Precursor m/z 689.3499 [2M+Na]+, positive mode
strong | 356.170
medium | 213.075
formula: C16H23N5O3
instrument: Bruker timsTOF Pro 2
collision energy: 60 eV
ccs: 257.7
